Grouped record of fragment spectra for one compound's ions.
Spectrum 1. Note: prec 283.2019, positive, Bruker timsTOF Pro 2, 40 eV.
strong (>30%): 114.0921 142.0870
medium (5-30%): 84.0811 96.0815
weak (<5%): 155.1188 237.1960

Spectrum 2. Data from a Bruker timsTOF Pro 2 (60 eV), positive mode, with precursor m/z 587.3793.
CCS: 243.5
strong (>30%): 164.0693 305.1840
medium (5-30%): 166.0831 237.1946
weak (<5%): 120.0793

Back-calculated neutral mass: 282.1946 from 283.2019 as [M+H]+; 282.1950 from 587.3793 as [2M+Na]+.
{"formula": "C15H26N2O3", "fragments": "from the [M+H]+ precursor, 237.1960 C14H25N2O+; 142.0870 C7H12NO2+; 114.0921 C6H12NO+; 96.0815 C6H10N+; 84.0811 C5H10N+", "smiles": "CN(C(=O)CN1CCCCC1C(=O)O)C1CCCCC1"}
